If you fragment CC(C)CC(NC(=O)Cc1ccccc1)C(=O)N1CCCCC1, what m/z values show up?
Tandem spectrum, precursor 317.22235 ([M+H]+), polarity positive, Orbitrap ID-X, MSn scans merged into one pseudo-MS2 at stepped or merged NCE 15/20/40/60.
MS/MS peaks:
{44.04942(23)(C2H6N+) 86.09625(1000)(C5H12N+) 91.05399(148)(C7H7+) 204.13835(208)(C13H18NO+) 232.13342(125)(C14H18NO2+)}
